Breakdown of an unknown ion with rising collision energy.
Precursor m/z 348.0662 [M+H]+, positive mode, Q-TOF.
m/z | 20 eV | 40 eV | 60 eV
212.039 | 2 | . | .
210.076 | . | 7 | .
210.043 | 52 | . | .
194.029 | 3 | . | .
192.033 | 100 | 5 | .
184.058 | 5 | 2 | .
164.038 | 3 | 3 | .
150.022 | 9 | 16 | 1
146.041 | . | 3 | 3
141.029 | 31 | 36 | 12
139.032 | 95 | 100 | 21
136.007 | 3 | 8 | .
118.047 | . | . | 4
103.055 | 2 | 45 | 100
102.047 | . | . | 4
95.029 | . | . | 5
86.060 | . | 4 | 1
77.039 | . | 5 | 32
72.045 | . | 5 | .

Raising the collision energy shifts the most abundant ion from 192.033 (C6H10NO4S+) to 103.055 (C8H7+).
1. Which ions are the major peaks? 210.043 C6H12NO5S+; 192.033 C6H10NO4S+; 150.022 C4H8NO3S+; 139.032 C8H8Cl+; 103.055 C8H7+; 77.039 C6H5+
2. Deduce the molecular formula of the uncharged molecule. C14H18ClNO5S
3. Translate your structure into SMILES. CC(c1ccc(Cl)cc1)N(C)C(=O)CS(=O)(=O)C(C)C(=O)O
